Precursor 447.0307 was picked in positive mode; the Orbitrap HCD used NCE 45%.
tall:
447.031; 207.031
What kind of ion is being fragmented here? [M+Na]+. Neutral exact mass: 424.0423. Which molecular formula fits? C21H17BrN2O3. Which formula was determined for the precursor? C21H17BrN2NaO3+. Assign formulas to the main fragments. 207.031 C13H5NO2+. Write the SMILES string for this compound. O=C(Nc1ccc2c(c1)N(C(=O)c1ccco1)CCC2)c1ccccc1Br.
